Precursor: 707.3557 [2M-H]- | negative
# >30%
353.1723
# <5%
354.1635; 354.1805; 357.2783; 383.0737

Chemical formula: C18H22N6O2
What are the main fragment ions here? 353.1723 C18H21N6O2-
Which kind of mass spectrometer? Bruker timsTOF Pro 2
Which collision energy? stepped 20/40/60 eV
Collision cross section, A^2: 253.1
